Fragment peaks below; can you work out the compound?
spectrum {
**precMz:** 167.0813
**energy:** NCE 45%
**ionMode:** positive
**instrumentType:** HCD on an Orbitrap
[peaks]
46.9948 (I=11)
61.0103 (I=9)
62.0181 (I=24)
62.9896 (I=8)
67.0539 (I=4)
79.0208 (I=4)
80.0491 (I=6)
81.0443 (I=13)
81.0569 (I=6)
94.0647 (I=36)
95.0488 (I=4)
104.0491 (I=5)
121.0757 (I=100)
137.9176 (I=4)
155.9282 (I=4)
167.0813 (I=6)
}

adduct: [M+H]+
formula: C8H10N2O2
smiles: O=C(O)C1CCc2[nH]ncc2C1
